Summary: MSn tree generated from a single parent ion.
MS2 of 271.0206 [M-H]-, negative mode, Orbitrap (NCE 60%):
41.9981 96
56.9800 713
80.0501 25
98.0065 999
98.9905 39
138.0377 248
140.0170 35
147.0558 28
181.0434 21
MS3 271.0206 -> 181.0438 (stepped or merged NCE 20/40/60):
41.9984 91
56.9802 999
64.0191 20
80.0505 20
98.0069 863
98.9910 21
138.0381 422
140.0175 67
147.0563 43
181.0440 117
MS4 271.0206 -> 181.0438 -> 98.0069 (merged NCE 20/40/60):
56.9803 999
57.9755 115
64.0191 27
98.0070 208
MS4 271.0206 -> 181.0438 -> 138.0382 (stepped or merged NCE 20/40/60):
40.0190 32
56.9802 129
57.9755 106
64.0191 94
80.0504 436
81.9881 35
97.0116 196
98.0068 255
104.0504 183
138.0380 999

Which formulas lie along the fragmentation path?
C10H11N2O3S2- -(C2H2O2S)-> C8H9N2OS- -(C4H5NO)-> C4H4NS-
C10H11N2O3S2- -(C2H2O2S)-> C8H9N2OS- -(CHNO)-> C7H8NS-
{"formula": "C10H12N2O3S2", "smiles": "Cc1nc(C(=O)NC2(C(=O)O)CCSC2)cs1"}
